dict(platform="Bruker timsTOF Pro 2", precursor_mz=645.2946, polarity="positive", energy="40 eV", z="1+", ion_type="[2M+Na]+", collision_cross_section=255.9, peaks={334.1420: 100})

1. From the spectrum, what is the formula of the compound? C19H21NO3
